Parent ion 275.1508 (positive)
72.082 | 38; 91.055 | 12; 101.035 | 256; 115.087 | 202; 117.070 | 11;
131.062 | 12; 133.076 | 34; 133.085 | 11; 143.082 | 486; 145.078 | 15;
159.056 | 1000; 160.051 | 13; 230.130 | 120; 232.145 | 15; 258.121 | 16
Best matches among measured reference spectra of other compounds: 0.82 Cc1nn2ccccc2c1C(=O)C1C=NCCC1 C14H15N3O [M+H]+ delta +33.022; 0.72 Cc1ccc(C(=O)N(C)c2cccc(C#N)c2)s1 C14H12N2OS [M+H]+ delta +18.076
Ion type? [M+H]+
Formulas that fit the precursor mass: C6H20ClFN8O (+0.9 ppm), C14H18N4O2 (+2.0 ppm), C14H26OS2 (+3.7 ppm), C9H18F4N4O (+6.7 ppm), C13H22O6 (+6.9 ppm); 12 CHNOPSFCl formulas within 10 ppm
What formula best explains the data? C14H18N4O2
Proposed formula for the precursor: C14H19N4O2+
For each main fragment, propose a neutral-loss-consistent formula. 230.130 C13H16N3O+, 159.056 C9H7N2O+, 133.076 C8H9N2+, 115.087 C5H11N2O+, 72.082 C4H10N+
Annotation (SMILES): CCCN(CC(N)=O)c1nc(-c2ccc(C)cc2)no1
Instrument: Bruker timsTOF Pro 2
Which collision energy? 20 eV
Collision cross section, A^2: 163.8
